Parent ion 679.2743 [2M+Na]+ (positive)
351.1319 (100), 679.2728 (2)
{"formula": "C18H20N2O4", "instrument": "Bruker timsTOF Pro 2", "collision_energy": "20 eV", "ccs": "245.4"}
